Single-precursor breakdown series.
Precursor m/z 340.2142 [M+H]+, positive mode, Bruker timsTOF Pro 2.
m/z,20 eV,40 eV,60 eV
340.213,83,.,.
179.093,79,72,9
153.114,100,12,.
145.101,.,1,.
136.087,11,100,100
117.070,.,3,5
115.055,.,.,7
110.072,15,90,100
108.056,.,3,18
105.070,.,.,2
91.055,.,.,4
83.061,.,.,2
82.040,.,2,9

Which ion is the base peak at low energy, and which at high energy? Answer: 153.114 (C7H13N4+) and 110.072 (C5H8N3+), respectively.
Formula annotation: C19H25N5O
Please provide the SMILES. Cc1ccccc1C1(CNC(=O)NC(C)c2nnc3n2CCC3)CC1
